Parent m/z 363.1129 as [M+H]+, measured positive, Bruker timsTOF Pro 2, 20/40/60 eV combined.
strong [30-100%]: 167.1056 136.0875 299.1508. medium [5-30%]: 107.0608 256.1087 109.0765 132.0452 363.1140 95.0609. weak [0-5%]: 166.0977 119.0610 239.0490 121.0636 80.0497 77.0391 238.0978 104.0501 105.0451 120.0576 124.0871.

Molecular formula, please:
C16H18N4O4S
In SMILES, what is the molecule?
Cn1cc(C2CN(S(=O)(=O)Cc3noc4ccccc34)CCO2)cn1
Assigned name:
3-({[2-(1-methyl-1H-pyrazol-4-yl)morpholin-4-yl]sulfonyl}methyl)-1,2-benzoxazole
